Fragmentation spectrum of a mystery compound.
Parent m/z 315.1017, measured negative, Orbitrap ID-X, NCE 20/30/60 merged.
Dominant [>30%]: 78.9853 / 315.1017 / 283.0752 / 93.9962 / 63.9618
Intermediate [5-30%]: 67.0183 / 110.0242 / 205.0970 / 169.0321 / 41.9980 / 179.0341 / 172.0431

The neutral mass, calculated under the [M-H]- assumption, is 315.1017 + 1.0073 = 316.1090 Da.
5 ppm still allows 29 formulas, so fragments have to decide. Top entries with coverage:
C11H22F2N2O2S2 -0.3 ppm, 71%
C13H20N2O5S -1.0 ppm, 100%
C8H21ClN6O3S +1.7 ppm, 72%
C12H26FO2PS2 -1.9 ppm, 66%
C10H21FN2O6S -4.6 ppm, 89%
m/z 205.0970 unexplained by C10H21FN2O6S; explained by C13H20N2O5S as C11H13N2O2-.
Scoring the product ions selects C13H20N2O5S (mass error -1.0 ppm, RDBE 5).
My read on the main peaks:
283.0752 C12H15N2O4S-, loss of methanol (CH4O)
205.0970 C11H13N2O2-, loss of C2H6O3S
110.0242 C5H4NO2-, loss of C8H15NO3S
93.9962 CH4NO2S-, loss of C12H15NO3
78.9853 CH3O2S-, loss of C12H16N2O3
67.0183 C4H3O-, loss of C9H16N2O4S
63.9618 O2S-, loss of C13H19N2O3
Interpreted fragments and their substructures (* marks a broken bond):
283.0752 *C1(CNC(=O)c2ccoc2)CCN(S(C)(=O)=O)CC1
205.0970 *N1CCC(*)(CNC(=O)c2ccoc2)CC1
110.0242 *NC(=O)c1ccoc1
93.9962 *N(*)S(C)(=O)=O
Confirmed: COC1(CNC(=O)c2ccoc2)CCN(S(C)(=O)=O)CC1 (C13H20N2O5S).
